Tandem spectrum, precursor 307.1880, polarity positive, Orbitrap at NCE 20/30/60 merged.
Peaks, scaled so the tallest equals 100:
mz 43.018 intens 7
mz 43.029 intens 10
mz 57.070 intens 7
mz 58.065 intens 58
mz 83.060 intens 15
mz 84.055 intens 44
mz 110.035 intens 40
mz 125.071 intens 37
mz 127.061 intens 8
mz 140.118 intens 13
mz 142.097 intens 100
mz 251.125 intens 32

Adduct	[M+H]+
Neutral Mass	306.1804
Precursor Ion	C14H23N6O2+
Fragments	251.125 C10H15N6O2+; 142.097 C6H12N3O+; 140.118 C7H14N3+; 125.071 C6H9N2O+; 110.035 C4H4N3O+; 84.055 C3H6N3+; 83.060 C4H7N2+; 58.065 C3H8N+
Neutral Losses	C4H8 (butene) to 251.125
Diagnostic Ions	57.070 = butyl cation
Formula	C14H22N6O2
Rdbe	7
Groups	urea; pyrazole
Smiles	O=C(Nc1cnn(C(C)(C)C)c1)NC(C)(C)c1noc(C)n1
